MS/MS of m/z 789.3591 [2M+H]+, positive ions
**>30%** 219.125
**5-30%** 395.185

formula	C20H22N6O3
fragments	219.125 C11H15N4O+
smiles	COc1ccc(-c2noc(CN3CCN(C(=O)c4cnc(C)cn4)CC3)n2)cc1
instrument	Bruker timsTOF Pro 2
collision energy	40 eV
ccs	280.4
